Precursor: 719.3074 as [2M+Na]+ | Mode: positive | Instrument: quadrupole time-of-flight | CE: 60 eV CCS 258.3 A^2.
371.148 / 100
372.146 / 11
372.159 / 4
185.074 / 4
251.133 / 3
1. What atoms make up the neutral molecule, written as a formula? C20H20N4O2
2. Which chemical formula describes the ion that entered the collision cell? C40H40N8NaO4+
3. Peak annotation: 371.148 C20H20N4NaO2+
